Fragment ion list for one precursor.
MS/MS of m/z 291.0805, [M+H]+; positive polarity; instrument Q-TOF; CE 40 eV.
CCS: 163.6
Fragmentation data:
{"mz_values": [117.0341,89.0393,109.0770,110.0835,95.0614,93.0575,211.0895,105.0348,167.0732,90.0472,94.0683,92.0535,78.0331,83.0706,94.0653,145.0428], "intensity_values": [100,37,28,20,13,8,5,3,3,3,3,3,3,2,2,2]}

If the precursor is [M+H]+, then M = 291.0805 - 1.0073 = 290.0732 Da.
Accurate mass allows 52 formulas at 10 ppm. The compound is C14H14N2O3S (+2.4 ppm, 9 rings plus double bonds).
The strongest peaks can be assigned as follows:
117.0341 C8H5O+, loss of C6H10N2O2S
110.0835 C6H10N2+, loss of C8H5O3S
109.0770 C6H9N2+, loss of C8H6O3S
95.0614 C5H7N2+, loss of C9H8O3S
93.0575 C6H7N+, loss of C8H8NO3S
90.0472 C7H6+, loss of C7H9N2O3S
89.0393 C7H5+, loss of C7H10N2O3S
Fragment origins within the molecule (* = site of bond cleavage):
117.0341 *c1cccc2ccoc12
110.0835 *NC1(C#N)CC1(C)C
109.0770 *NC1(C#N)CC1(C)C
93.0575 *C1(C#N)CC1(C)C
The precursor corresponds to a C14H14N2O3S species with structure CC1(C)CC1(C#N)NS(=O)(=O)c1cccc2ccoc12.
